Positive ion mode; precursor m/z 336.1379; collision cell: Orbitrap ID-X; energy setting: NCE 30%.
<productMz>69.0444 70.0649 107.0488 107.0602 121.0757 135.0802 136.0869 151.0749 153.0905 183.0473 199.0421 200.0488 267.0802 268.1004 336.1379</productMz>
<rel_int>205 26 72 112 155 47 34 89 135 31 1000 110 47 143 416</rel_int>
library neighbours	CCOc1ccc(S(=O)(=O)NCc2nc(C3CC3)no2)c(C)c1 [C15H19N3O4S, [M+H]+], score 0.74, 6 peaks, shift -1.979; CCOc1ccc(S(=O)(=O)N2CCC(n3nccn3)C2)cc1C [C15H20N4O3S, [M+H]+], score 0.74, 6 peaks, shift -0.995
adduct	[M+H]+
formula	C16H21N3O3S
fragments	268.1004 C13H18NO3S+; 199.0421 C9H11O3S+; 121.0757 C7H9N2+; 107.0602 C6H7N2+; 69.0444 C3H5N2+
smiles	c1cc(OCC)cc(C)c1S(=O)(=O)N1CCCC1c1ncc[nH]1
